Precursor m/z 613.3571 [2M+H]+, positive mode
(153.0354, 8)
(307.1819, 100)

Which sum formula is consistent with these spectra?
C17H23FN2O2
Instrument:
Bruker timsTOF Pro 2
Energy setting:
20/40/60 eV combined
Collision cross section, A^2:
266.7
